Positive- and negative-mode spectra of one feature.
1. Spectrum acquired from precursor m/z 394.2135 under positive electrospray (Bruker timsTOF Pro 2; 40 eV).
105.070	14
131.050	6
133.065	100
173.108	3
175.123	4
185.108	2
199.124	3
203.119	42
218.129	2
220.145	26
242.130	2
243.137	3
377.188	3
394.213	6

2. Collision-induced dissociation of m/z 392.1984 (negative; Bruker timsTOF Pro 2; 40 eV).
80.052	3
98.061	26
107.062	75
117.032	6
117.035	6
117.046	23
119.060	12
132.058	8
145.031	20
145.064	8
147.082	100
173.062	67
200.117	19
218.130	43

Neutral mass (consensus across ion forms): 393.2062 from 394.2135 as [M+H]+; 393.2057 from 392.1984 as [M-H]-
FORMULA: C23H27N3O3
FRAGMENTS: from the [M-H]- precursor, 218.130 C12H16N3O-, 173.062 C11H9O2-, 147.082 C10H11O-, 107.062 C6H7N2-, 98.061 C5H8NO-
SMILES: NC(=O)C1CCN(c2ccccc2NC(=O)CC2CCOc3ccccc32)CC1
